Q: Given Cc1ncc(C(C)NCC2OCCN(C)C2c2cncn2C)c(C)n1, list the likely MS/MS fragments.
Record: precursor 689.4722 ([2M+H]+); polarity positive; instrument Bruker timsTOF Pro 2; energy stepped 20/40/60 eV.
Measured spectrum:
+++ over 30%: 345.241
++ 5 to 30%: 182.129 211.155
+ up to 5%: 135.093 164.120 209.139
